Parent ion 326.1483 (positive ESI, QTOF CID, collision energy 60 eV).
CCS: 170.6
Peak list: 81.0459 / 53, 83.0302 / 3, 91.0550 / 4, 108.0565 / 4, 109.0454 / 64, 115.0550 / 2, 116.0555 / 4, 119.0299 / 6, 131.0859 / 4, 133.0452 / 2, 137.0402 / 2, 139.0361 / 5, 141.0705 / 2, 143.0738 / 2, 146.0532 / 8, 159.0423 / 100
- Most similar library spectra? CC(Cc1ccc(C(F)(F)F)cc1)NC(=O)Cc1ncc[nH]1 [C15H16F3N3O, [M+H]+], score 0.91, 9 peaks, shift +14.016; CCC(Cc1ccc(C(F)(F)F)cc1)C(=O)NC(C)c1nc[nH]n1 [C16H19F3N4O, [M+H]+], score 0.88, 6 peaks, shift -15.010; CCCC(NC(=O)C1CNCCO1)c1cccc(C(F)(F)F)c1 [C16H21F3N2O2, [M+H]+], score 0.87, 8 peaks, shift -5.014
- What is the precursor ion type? [M+H]+
- Determine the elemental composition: C16H18F3N3O
- Deduced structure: c1c[nH]c(CC(=O)NC(CC)Cc2ccccc2C(F)(F)F)n1
- Molecule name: 2-(1H-imidazol-2-yl)-N-{1-[2-(trifluoromethyl)phenyl]butan-2-yl}acetamide
